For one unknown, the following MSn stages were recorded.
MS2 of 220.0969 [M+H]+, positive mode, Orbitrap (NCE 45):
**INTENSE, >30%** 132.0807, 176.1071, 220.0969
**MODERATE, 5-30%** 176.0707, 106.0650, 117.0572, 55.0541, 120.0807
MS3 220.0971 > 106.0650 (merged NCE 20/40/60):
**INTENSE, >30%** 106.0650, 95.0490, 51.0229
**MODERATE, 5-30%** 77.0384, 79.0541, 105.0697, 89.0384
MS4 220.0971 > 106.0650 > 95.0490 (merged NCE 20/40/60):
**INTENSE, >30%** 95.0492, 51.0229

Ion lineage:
C12H14NO3+ -(C5H6O3)-> C7H8N+
{"formula": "C12H13NO3", "smiles": "O=C(O)c1ccc(N2CCCCC2=O)cc1", "name": "4-(2-oxopiperidin-1-yl)benzoic acid"}
